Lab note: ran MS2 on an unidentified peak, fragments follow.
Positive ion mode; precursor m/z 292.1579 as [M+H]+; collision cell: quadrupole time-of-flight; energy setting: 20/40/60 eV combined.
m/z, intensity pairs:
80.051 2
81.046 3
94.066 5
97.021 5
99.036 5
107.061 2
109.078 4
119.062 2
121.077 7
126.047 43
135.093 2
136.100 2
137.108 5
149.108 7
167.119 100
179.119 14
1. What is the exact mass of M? 291.1495
2. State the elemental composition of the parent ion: C14H19FN5O+
3. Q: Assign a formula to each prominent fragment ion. 179.119 C10H15N2O+, 167.119 C9H15N2O+, 126.047 C5H5FN3+
4. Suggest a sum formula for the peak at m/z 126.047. C5H5FN3+
5. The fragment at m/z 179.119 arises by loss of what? C4H4FN3
6. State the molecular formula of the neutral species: C14H18FN5O
7. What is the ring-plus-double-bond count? 8
8. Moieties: aniline nitrogen; pyrazole; pyrimidine; aryl fluoride
9. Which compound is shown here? rac-N-{[(2R,3S)-2-(1-ethyl-1H-pyrazol-4-yl)oxolan-3-yl]methyl}-5-fluoropyrimidin-2-amine
10. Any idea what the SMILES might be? c1(F)cnc(NCC2CCOC2c2cnn(CC)c2)nc1
